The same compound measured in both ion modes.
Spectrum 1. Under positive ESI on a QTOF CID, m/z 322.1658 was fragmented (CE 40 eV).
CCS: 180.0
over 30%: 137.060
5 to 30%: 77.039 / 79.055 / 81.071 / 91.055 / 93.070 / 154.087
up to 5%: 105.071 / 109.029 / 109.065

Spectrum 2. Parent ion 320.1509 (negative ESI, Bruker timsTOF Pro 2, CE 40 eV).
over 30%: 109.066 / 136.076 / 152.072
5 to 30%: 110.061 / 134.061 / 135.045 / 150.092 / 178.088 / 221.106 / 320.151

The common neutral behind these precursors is 321.1585 from 322.1658 as [M+H]+; 321.1582 from 320.1509 as [M-H]-.
formula	C17H23NO5
fragments	from the [M-H]- precursor, 178.088 C10H12NO2-, 152.072 C8H10NO2-, 150.092 C9H12NO-, 136.076 C8H10NO-, 109.066 C7H9O-
smiles	CC(C)c1occc1C(=O)NC1CCOC2(C1)CC(C(=O)O)C2
name	8-[2-(propan-2-yl)furan-3-amido]-5-oxaspiro[3.5]nonane-2-carboxylic acid
